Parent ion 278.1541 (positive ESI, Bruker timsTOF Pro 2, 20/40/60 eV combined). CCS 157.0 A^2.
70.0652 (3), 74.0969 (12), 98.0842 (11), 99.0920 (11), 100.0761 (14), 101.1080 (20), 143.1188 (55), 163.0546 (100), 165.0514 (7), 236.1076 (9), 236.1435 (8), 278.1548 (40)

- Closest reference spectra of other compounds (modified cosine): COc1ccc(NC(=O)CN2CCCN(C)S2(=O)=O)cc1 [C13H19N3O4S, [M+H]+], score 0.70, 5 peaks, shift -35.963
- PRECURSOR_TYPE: [M+H]+
- Exact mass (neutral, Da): 277.1460
- Elemental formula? C11H23N3O3S
- Formula, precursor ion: C11H24N3O3S+
- Label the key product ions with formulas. 236.1076 C8H18N3O3S+; 163.0546 C5H11N2O2S+; 143.1188 C7H15N2O+; 101.1080 C5H13N2+; 100.0761 C5H10NO+; 99.0920 C5H11N2+; 98.0842 C5H10N2+; 74.0969 C4H12N+
- Enter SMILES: CC(=O)N1CCCN(S(=O)(=O)N(C)C(C)C)CC1
